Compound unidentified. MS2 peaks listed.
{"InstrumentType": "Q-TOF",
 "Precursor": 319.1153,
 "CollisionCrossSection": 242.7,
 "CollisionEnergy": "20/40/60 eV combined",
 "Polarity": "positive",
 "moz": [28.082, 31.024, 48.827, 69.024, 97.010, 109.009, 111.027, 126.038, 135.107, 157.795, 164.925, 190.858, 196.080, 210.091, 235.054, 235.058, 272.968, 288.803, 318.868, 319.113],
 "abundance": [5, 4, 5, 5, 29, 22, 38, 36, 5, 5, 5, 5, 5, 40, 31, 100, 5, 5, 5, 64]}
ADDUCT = [M+H]+
FORMULA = C13H22N2O3S2
RDBE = 4
GROUPS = amide, sulfonamide, thiophene
SMILES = CN(C)S(=O)(=O)c1ccc(CCNC(=O)C(C)(C)C)s1
